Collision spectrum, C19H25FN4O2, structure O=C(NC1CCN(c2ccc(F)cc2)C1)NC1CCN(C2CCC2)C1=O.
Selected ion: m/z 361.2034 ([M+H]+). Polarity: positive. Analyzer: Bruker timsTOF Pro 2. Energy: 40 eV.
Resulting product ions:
**dominant, above 30% of base peak** 84.0812 [C5H10N+], 155.1189 [C8H15N2O+], 164.0879 [C10H11FN+]
**intermediate, 5-30%** 181.1027, 207.0940 [C11H12FN2O+]
**minor, below 5%** 99.0558 [C4H7N2O+], 122.0409 [C7H5FN+], 127.0510 [C5H7N2O2+], 139.0508 [C6H7N2O2+], 153.1027 [C8H13N2O+], 162.0724 [C10H9FN+], 179.0622 [C9H8FN2O+]
Ion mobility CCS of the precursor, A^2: 191.6
